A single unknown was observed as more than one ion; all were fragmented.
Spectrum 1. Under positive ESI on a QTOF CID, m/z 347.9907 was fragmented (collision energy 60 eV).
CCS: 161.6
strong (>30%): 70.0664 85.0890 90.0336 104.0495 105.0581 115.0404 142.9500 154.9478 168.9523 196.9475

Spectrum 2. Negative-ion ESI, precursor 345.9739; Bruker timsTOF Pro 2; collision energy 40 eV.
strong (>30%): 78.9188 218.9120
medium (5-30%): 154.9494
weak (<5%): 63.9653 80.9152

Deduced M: 346.9834 from 347.9907 as [M+H]+, 346.9812 from 345.9739 as [M-H]-.
- Suggest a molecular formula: C12H14BrNO4S
- Annotate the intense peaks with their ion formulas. from the [M-H]- precursor, 218.9120 C6H4BrO2S-; 154.9494 C6H4Br-; 78.9188 Br-
- Suggested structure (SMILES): C=C(C)CN(C)S(=O)(=O)c1cc(Br)ccc1C(=O)O
- Assigned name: 4-bromo-2-[methyl(2-methylprop-2-en-1-yl)sulfamoyl]benzoic acid
